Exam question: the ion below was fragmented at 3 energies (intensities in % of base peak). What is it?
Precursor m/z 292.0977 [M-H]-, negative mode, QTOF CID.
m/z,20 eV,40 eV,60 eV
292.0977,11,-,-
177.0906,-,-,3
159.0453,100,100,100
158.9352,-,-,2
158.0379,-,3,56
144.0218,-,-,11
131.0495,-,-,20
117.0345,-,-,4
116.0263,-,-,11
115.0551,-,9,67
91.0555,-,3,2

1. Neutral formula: C18H15NO3
2. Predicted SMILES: Cc1ccc(NC(=O)c2cc(=O)c3cc(C)ccc3o2)cc1
